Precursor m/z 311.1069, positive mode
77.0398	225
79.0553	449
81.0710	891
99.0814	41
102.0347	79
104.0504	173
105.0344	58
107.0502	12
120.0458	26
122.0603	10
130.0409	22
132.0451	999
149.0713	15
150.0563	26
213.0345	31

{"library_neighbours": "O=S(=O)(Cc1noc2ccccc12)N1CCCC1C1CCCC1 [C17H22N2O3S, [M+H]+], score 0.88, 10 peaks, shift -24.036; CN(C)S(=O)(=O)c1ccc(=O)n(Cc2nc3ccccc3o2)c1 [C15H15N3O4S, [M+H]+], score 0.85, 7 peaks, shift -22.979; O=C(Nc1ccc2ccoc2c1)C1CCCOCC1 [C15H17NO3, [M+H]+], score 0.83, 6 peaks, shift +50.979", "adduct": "[M+H]+", "formula": "C14H18N2O4S", "precursor_ion": "C14H19N2O4S+", "smiles": "O=S(=O)(Cc1noc2ccccc12)NC1CCCOCC1", "name": "1-(1,2-benzoxazol-3-yl)-N-(oxepan-4-yl)methanesulfonamide", "instrument": "Bruker timsTOF Pro 2", "collision_energy": "40 eV", "ccs": "164.7"}
